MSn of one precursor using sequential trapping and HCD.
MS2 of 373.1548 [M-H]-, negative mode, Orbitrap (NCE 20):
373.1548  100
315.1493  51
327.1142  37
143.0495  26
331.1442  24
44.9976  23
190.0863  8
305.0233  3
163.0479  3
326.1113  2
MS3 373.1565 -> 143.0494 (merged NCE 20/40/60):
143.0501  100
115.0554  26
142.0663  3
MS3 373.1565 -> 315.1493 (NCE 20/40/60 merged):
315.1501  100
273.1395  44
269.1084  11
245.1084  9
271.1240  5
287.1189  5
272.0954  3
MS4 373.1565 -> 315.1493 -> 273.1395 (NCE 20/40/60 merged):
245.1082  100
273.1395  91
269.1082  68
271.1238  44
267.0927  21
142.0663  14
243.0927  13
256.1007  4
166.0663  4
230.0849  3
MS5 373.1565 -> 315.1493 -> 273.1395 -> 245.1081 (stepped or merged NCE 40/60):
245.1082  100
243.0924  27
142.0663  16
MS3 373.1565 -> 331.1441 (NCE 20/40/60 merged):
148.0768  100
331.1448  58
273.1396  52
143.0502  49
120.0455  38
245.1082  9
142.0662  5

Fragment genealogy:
C23H21N2O3- -(C13H14N2O2)-> C10H7O-
C23H21N2O3- -(C2H2O2)-> C21H19N2O- -(C2H2O)-> C19H17N2- -(C2H4)-> C17H13N2-
C23H21N2O3- -(C2H2O)-> C21H19N2O2-
What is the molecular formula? C23H22N2O3
Report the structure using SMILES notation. CC(=O)N1CCCc2ccc(NC(=O)COc3ccc4ccccc4c3)cc21
